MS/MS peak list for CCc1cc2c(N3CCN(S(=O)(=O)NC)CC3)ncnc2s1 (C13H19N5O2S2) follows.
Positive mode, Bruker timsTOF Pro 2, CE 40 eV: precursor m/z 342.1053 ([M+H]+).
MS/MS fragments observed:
164.041  0.083 C8H8N2S+
192.060  0.120 C9H10N3S+
193.067  0.243
206.075  0.378 C10H12N3S+
249.118  1.000 C12H17N4S+
342.106  0.071 C13H20N5O2S2+
